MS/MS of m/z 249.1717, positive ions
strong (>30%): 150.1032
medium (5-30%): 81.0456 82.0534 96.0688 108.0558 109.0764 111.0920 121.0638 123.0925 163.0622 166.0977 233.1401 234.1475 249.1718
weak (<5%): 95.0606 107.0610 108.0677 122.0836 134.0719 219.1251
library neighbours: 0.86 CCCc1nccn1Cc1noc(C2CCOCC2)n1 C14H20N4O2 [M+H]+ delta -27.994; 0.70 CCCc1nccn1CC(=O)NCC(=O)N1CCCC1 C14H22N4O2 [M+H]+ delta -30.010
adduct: [M+H]+
formula: C13H20N4O
smiles: CC(C)(C)c1nc(Cn2ccnc2CCC)no1
instrument: Bruker timsTOF Pro 2
collision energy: 40 eV
